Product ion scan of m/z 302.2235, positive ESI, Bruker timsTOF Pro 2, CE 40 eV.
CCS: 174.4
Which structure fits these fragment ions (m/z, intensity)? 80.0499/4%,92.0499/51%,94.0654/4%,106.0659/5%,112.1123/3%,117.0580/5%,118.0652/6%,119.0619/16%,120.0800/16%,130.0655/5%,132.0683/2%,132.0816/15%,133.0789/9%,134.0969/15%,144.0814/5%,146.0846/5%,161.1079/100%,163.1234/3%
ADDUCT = [M+H]+
FORMULA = C18H27N3O
SMILES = CCC1CCCCN1C(=O)CN(Cc1ccccn1)C1CC1
